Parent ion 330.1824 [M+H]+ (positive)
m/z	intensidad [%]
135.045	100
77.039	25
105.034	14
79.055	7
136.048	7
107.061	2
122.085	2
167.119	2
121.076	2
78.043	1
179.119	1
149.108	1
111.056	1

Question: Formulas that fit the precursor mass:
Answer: C18H23N3O3 (+3.6 ppm), C13H23F4N3O2 (+7.5 ppm), C11H20FN9O2 (+8.3 ppm); 34 CHNOPSFCl formulas within 10 ppm
Question: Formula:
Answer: C18H23N3O3
Question: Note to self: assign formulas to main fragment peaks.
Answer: 135.045 C8H7O2+, 105.034 C7H5O+, 79.055 C6H7+, 77.039 C6H5+
Question: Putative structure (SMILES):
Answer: Cn1ccnc1C1OCCCC1CNCc1ccc2c(c1)OCO2
Question: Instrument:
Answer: Bruker timsTOF Pro 2
Question: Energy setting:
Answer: 60 eV
Question: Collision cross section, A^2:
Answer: 177.8
